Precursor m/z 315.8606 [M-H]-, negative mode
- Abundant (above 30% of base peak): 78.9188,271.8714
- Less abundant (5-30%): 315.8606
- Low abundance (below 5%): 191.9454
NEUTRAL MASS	316.8687
FORMULA	C9H5Br2NO2
NEUTRAL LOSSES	CO2 (carbon dioxide) to 271.8714
SMILES	O=C(O)c1c[nH]c2cc(Br)c(Br)cc12
INSTRUMENT	Orbitrap ID-X, MSn scans merged into one pseudo-MS2
COLLISION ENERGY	stepped or merged NCE 20/30/40/60
